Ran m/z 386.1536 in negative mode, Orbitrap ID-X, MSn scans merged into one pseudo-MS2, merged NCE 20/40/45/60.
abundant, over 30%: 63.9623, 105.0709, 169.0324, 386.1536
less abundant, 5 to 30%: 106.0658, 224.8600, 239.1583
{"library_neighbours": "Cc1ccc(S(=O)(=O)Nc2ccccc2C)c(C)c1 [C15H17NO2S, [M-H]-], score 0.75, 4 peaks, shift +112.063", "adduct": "[M-H]-", "neutral_mass": "387.1617", "formula": "C20H25N3O3S", "groups": "amide; aniline nitrogen; sulfonamide; benzene ring; piperazine", "smiles": "Cc1ccc(C)c(S(=O)(=O)NCC(=O)N2CCN(c3ccccc3)CC2)c1"}
